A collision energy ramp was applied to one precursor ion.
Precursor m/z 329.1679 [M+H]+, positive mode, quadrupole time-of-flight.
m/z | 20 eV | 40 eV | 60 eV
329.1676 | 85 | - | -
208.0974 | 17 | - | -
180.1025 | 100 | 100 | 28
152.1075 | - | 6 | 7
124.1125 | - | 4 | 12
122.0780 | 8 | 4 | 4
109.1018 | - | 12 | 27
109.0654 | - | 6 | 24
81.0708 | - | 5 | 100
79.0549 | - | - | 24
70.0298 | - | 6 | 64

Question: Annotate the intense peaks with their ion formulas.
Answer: 208.0974 C11H14NO3+; 124.1125 C8H14N+; 81.0708 C6H9+; 70.0298 C3H4NO+
Question: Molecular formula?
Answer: C16H22F2N2O3
Question: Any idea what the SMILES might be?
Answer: CC(C(=O)N1CC(CC(F)F)C1)N1C(=O)C2CCCCC2C1=O
